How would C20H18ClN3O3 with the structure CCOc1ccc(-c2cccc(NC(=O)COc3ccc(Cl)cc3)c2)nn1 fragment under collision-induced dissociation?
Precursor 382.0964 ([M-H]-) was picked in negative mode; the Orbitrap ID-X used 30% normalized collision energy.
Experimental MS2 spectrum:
126.995 (100)(C6H4ClO-) 324.090 (89)(C18H15ClN3O-) 215.082 (22) 382.096 (6)(C20H17ClN3O3-) 214.098 (4)(C12H12N3O-) 126.011 (3) 61.988 (2) 296.059 (2)
255.077 (2)(C14H11N2O3-) 166.990 (2)(C8H4ClO2-)
